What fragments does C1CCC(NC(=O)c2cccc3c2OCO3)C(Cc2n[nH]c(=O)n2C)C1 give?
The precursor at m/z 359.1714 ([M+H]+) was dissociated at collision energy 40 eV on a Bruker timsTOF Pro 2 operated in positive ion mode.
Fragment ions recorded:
Product m/z  Int.
81.071  8
112.051  8
114.067  5
121.029  3
149.024  100
166.050  4
194.129  38
